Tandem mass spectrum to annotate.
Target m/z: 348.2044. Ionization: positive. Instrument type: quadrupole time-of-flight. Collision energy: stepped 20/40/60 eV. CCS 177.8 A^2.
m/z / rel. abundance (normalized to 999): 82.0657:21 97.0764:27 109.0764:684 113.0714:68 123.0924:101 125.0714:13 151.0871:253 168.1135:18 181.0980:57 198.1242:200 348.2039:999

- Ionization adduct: [M+H]+
- Formula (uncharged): C17H25N5O3
- Proposed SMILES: CCn1cc(OC2COCC2NC(=O)CCc2cnn(C)c2C)cn1
- Known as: 3-(1,5-dimethyl-1H-pyrazol-4-yl)-N-[(3S,4S)-4-[(1-ethyl-1H-pyrazol-4-yl)oxy]oxolan-3-yl]propanamide
